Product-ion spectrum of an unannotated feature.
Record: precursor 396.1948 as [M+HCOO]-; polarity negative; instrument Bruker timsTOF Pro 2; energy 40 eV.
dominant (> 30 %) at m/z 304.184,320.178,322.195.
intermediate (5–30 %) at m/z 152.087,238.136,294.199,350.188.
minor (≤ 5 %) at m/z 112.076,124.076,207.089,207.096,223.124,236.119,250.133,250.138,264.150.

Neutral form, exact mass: 351.1958. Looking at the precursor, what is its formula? C19H27FN3O5-. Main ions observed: 322.195 C17H25FN3O2-; 320.178 C17H23FN3O2-; 304.184 C17H23FN3O-. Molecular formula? C18H26FN3O3. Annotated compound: N-({3-[(dimethylamino)methyl]-4-fluorophenyl}methyl)-2-(3-hydroxy-2-oxoazepan-1-yl)acetamide. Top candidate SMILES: Fc1ccc(CNC(=O)CN2CCCCC(O)C2=O)cc1CN(C)C.
